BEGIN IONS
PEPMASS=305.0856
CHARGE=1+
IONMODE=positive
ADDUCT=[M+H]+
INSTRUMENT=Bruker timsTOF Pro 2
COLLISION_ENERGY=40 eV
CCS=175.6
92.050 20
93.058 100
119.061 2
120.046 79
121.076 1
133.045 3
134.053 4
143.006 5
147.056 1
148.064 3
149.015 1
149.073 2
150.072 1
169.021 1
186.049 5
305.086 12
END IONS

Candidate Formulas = C16H14ClFN2O (+1.5 ppm), C15H14FN2O2P (+2.1 ppm), C10H19Cl2FN2O3 (+8.7 ppm), C12H18FN2O2PS (-9.0 ppm); 59 CHNOPSFCl formulas within 10 ppm
Formula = C16H14ClFN2O
Fragments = 186.049 C9H10ClFN+; 143.006 C7H5ClF+; 134.053 C9H7F+; 120.046 C7H6NO+; 92.050 C6H6N+
Smiles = O=C(Cc1cccnc1)NC1CC1c1c(F)cccc1Cl
